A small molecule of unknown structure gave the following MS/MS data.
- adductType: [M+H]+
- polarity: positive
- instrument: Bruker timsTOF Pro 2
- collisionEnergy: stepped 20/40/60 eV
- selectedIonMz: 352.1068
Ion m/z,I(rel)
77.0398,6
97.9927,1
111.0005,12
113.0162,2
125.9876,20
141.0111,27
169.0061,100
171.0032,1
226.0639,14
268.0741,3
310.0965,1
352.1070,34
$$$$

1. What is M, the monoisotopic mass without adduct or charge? 351.0986
2. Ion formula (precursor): C16H19ClN3O4+
3. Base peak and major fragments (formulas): 268.0741 C13H15ClNO3+; 226.0639 C11H13ClNO2+; 169.0061 C8H6ClO2+; 141.0111 C7H6ClO+; 111.0005 C6H4Cl+; 77.0398 C6H5+
4. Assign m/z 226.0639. C11H13ClNO2+
5. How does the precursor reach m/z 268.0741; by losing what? C3H4N2O
6. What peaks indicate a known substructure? 77.0398 = phenyl
7. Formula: C16H18ClN3O4
8. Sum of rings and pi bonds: 9
9. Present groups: amide; methoxy; benzene ring; morpholine; aryl chloride
10. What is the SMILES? COc1cc(Cl)cc(C(=O)N2CC(C)OC(c3nnc(C)o3)C2)c1
11. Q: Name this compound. (2R,6R)-4-(3-chloro-5-methoxybenzoyl)-2-methyl-6-(5-methyl-1,3,4-oxadiazol-2-yl)morpholine
